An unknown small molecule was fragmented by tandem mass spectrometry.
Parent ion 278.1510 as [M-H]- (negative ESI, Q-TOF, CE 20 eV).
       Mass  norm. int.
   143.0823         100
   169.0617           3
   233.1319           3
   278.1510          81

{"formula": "C14H21N3O3", "smiles": "CC(C)c1[nH]ccc1C(=O)N1CCCC(O)(C(N)=O)C1", "name": "3-hydroxy-1-[2-(propan-2-yl)-1H-pyrrole-3-carbonyl]piperidine-3-carboxamide"}
